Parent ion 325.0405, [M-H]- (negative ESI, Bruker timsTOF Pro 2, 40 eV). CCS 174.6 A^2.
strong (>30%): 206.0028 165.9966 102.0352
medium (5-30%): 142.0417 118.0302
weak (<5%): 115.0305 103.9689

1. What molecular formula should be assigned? C15H10N4O3S
2. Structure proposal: N#Cc1cccc(S(=O)(=O)Nc2nnc(-c3ccccc3)o2)c1
